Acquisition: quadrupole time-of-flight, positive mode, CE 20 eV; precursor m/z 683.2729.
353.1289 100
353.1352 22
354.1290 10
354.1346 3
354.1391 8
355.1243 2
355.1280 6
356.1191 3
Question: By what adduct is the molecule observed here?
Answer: [2M+Na]+
Question: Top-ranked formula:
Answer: C18H22N2O2S
Question: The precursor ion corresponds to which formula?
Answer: C36H44N4NaO4S2+
